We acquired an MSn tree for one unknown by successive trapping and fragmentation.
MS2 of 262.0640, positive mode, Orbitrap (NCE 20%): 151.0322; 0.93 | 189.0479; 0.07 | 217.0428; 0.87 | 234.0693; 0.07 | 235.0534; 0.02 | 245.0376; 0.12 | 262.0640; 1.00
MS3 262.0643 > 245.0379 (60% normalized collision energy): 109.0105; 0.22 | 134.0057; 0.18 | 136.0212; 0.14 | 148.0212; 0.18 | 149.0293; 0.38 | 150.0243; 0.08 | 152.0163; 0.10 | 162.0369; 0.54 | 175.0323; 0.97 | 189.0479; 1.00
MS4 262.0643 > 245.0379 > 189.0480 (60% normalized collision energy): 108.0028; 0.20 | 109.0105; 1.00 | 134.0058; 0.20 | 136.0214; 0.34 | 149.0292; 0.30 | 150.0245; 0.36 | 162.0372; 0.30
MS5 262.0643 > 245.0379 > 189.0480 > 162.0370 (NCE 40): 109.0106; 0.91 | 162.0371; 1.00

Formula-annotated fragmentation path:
C12H12N3O2S+ -(H3N)-> C12H9N2O2S+ -(C2O2)-> C10H9N2S+ -(CHN)-> C9H8NS+
adduct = [M+H]+
formula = C12H11N3O2S
smiles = c1(NC2CCC(=O)NC2=O)nc2ccccc2s1
